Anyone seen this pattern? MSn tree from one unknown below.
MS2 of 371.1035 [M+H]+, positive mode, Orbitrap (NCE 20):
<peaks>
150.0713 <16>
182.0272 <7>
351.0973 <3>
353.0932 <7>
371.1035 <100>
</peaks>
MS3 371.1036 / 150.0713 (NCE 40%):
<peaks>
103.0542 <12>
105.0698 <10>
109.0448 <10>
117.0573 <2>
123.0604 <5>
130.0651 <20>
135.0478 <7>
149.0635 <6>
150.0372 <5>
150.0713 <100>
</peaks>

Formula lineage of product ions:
C17H18F3N2O2S+, minus C8H9F2NO2S gives C9H9FN+
1. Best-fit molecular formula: C17H17F3N2O2S
2. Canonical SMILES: CN(Cc1ccccc1C(F)(F)F)C(=O)c1cnc(C2CCCO2)s1
